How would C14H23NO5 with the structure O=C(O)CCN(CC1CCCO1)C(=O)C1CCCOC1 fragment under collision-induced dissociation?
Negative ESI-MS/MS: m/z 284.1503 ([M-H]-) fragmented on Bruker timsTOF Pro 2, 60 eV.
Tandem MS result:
> 80.0497 / 6
> 96.0451 / 6
> 97.0665 / 5
> 98.0606 / 76
> 99.0437 / 5
> 100.0760 / 6
> 128.0720 / 100
> 154.0860 / 4
> 183.1197 / 3
> 212.1326 / 4
CCS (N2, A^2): 172.1
